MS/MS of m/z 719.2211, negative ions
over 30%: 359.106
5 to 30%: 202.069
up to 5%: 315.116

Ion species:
[2M-H]-
Suggest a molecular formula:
C18H20N2O4S
Precursor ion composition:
C36H39N4O8S2-
Total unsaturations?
10
MS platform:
Bruker timsTOF Pro 2
Energy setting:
40 eV
CCS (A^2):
253.5
